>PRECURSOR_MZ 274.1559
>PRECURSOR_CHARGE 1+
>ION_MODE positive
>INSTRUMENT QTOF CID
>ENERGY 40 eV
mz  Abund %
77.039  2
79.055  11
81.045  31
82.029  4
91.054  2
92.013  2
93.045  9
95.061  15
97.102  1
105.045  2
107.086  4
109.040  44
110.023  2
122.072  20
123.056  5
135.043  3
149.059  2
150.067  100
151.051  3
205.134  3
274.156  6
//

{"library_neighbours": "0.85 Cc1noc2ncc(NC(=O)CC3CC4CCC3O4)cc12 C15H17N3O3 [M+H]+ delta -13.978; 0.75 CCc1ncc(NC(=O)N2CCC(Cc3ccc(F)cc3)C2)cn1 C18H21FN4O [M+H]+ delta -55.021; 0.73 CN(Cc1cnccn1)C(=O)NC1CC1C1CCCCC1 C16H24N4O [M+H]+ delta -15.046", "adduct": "[M+H]+", "candidate_formulas": "C10H22F3N3S (-0.1 ppm), C15H19N3O2 (+3.3 ppm), C8H16FN9O (+8.9 ppm), C12H23N3O2S (-9.1 ppm); 14 CHNOPSFCl formulas within 10 ppm", "formula": "C15H19N3O2", "fragments": "150.067 C7H8N3O+; 122.072 C6H8N3+; 107.086 C8H11+; 93.045 C5H5N2+; 82.029 C4H4NO+; 79.055 C6H7+", "smiles": "Cc1noc2ncc(NC(=O)CCC3CCCC3)cc12"}
